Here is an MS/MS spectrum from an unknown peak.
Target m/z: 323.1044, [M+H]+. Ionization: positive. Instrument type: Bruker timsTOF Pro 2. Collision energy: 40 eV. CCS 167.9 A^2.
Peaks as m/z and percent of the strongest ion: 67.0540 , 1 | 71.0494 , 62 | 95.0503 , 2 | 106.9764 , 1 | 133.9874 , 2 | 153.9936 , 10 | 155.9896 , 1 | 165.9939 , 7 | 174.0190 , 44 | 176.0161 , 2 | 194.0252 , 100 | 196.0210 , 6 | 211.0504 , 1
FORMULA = C13H17F3N2O2S
SMILES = CCC(NC(=O)CC1CCCO1)c1nc(C(F)(F)F)cs1
